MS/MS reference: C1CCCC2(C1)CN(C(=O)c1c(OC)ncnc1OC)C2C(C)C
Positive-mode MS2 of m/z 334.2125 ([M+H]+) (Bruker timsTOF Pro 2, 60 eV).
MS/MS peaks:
77.039 3 C6H5+
79.055 4 C6H7+
81.071 5 C6H9+
82.029 4
93.071 7 C7H9+
95.086 23 C7H11+
125.035 3 C5H5N2O2+
167.046 100 C7H7N2O3+
Collision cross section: 178.8
